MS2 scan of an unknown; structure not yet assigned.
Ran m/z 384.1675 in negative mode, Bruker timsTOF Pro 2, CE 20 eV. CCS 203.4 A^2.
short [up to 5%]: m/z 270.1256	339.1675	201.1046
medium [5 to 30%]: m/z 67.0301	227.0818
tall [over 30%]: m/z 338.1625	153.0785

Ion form [M+HCOO]-; neutral M computed as 384.1675 - 44.9982 = 339.1693.
Mass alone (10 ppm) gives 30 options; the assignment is C18H21N5O2, error -0.7 ppm, RDBE 11.
Product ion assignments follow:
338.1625 C18H20N5O2-, loss of formic acid from the adduct (CH2O2)
227.0818 C13H11N2O2-, loss of C6H11N3O2
153.0785 C6H9N4O-, loss of C13H13NO3
67.0301 C3H3N2-, loss of C16H19N3O4
Substructure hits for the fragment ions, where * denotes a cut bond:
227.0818 *C(=O)NCCc1coc(-c2ccc(C)cc2)n1
153.0785 *NC(=O)NCCn1ccnc1
67.0301 *n1ccnc1
Output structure Cc1ccc(-c2nc(CCNC(=O)NCCn3ccnc3)co2)cc1, formula C18H21N5O2.
Isomers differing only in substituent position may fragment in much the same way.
